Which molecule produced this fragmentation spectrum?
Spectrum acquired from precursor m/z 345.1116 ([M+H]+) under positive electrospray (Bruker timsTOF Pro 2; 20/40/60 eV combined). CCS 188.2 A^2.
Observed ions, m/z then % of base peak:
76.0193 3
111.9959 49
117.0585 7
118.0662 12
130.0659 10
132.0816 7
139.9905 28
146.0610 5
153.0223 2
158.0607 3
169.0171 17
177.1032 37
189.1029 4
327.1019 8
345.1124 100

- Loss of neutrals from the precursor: H2O (water) to 327.1019
- Top-ranked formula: C17H17ClN4O2
- Can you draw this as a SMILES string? CN1C(=O)CC(CNC(=O)c2ccc(Cl)cn2)C1c1cccnc1
